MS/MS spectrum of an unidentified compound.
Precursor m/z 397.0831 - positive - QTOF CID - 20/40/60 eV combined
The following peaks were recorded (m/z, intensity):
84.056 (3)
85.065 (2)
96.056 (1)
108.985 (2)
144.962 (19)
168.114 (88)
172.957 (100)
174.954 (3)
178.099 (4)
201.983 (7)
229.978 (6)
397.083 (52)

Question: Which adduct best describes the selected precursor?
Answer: [M+H]+
Question: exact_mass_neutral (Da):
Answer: 396.0756
Question: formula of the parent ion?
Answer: C17H19Cl2N4O3+
Question: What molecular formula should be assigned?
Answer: C17H18Cl2N4O3
Question: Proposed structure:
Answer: O=C(CNC(=O)c1ccc(Cl)c(Cl)c1)Nc1cnn(CC2CCCO2)c1
Question: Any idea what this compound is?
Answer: 2-[(3,4-dichlorophenyl)formamido]-N-{1-[(oxolan-2-yl)methyl]-1H-pyrazol-4-yl}acetamide
